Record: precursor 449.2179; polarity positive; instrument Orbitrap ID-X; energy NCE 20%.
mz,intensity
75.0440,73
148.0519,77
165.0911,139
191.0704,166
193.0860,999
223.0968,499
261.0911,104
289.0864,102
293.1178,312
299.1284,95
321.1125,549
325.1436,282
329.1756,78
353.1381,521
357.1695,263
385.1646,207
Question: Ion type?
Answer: [M+H]+
Question: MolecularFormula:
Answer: C24H32O8
Question: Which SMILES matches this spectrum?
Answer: C=CCC12C=C(OC)C(=O)C(OC)(OC)C1C1C(C=CC)=CC2(OC)C(=O)C1(OC)OC
Question: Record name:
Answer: Isoasatone A
